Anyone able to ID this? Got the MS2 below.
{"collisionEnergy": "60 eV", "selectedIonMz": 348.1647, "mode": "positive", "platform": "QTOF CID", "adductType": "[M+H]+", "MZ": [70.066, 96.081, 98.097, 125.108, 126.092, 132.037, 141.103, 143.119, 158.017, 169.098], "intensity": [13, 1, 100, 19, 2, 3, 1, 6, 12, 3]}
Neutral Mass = 347.1569
Precursor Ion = C14H21F3N5O2+
Fragments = 125.108 C7H13N2+, 98.097 C6H12N+, 70.066 C4H8N+
Formula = C14H20F3N5O2
Rdbe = 6
Groups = lactam, urea, pyrazole, trifluoromethyl
Smiles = CCN1CCCC(NC(=O)Nc2cnn(CC)c2C(F)(F)F)C1=O
